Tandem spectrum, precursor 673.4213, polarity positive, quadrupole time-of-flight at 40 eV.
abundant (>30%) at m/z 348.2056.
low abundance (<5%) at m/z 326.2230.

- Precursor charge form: [2M+Na]+
- Monoisotopic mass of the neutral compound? 325.2154
- Neutral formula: C20H27N3O
